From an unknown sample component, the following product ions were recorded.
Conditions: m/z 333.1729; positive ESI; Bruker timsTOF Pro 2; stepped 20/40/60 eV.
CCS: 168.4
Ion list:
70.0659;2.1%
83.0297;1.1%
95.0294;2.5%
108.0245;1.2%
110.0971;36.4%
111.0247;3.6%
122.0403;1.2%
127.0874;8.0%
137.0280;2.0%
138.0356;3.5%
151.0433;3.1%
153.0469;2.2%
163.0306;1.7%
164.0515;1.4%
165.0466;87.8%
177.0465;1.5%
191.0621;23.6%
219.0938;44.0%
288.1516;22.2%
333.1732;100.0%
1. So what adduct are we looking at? [M+H]+
2. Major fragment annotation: 219.0938 C12H12FN2O+, 165.0466 C8H6FN2O+, 110.0971 C7H12N+
3. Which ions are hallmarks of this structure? 70.0659 = pyrrolinium (proline/pyrrolidine immonium)
4. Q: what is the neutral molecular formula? C17H21FN4O2
5. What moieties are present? amide; tertiary amine; aniline nitrogen; benzene ring; piperidine; pyrrolidine; aryl fluoride
6. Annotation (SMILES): NC(=O)C1CCCN1C1CCN(c2nc3cc(F)ccc3o2)CC1
